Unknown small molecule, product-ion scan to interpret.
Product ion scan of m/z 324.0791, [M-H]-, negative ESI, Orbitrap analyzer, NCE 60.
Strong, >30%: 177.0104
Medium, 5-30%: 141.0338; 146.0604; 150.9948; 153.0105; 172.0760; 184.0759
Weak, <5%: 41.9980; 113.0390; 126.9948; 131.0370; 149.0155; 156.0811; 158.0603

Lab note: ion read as [M-H]-, so M = 324.0791 + 1.0073 = 325.0864 Da.
formula_candidates=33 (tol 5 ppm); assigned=C19H16ClNO2; error=-1.8 ppm; rdbe=12
The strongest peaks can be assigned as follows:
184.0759 C12H10NO-, loss of C7H5ClO
177.0104 C10H6ClO-, loss of C9H9NO
153.0105 C8H6ClO-, loss of C11H9NO
150.9948 C8H4ClO-, loss of C11H11NO
146.0604 C9H8NO-, loss of C10H7ClO
The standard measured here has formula C19H16ClNO2 and structure Cc1cccc(C)c1NC(=O)C1=Cc2cc(Cl)ccc2OC=C1.
A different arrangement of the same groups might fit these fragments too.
